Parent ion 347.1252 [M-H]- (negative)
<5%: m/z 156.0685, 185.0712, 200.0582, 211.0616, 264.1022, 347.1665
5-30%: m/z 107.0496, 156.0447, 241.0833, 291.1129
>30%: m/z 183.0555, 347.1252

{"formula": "C18H16N6O2", "smiles": "CC1=C(C(=O)OCc2ccccc2)C(c2ccccn2)n2nnnc2N1", "instrument": "Orbitrap ID-X", "collision_energy": "NCE 20"}
